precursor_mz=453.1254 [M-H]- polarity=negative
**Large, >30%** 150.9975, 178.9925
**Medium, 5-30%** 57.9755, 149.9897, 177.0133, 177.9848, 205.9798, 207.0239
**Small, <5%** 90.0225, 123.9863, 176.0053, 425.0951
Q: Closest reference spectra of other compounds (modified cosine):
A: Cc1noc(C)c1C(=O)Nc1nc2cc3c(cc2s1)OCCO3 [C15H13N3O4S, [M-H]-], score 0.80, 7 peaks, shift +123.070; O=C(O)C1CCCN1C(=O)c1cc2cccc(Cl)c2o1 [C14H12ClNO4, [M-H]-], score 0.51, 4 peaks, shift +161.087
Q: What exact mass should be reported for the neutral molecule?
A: 454.1311
Q: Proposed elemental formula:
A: C22H22N4O5S
Q: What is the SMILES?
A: Cn1ccc(C(=O)N2CCCCC2C(=O)Nc2nc3cc4c(cc3s2)OCCO4)cc1=O
Q: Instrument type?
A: Orbitrap ID-X
Q: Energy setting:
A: 60% (normalized)
